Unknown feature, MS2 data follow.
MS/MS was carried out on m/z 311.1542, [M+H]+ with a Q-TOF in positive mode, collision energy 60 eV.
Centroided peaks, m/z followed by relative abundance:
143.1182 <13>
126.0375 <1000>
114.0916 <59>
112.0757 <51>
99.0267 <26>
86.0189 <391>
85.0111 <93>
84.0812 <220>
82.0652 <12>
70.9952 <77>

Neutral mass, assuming [M+H]+: 311.1542 - 1.0073 = 310.1469 Da.
Formula: C14H22N4O2S, +1.9 ppm, RDBE 6 (one of 30 candidates at 10 ppm).
The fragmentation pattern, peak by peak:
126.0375 C6H8NS+, loss of C8H15N3O2
114.0916 C6H12NO+, loss of C8H11N3OS
112.0757 C6H10NO+, loss of C8H13N3OS
84.0812 C5H10N+, loss of C9H13N3O2S; tetrahydropyridinium (piperidine type)
With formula C14H22N4O2S, the structure that explains the spectrum is s1c(CNC(=O)N2CCCC(C(=O)NC)C2)nc(C)c1C.
